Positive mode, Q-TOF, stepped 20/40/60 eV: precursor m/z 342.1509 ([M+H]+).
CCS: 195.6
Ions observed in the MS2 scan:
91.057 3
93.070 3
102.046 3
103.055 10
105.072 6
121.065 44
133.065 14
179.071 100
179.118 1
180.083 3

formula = C17H21F2NO4
smiles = CC(NC(=O)C1CCC(F)(F)CC1)c1ccc(OCC(=O)O)cc1
